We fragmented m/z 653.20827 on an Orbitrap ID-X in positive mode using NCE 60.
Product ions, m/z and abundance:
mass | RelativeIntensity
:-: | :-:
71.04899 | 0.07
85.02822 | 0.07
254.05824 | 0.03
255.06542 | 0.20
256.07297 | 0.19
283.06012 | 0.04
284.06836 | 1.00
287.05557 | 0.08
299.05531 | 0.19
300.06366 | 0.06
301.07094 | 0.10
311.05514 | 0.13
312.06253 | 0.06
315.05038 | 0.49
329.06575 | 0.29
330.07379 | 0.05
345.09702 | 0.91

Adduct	[M+H]+
Formula	C30H36O16
Class	Flavonoids / Flavonoid glycosides
Smiles	COc1cc(-c2cc(=O)c3c(O)cc(OC4OC(COC5OC(C)C(O)C(O)C5O)C(O)C(O)C4O)cc3o2)cc(OC)c1OC
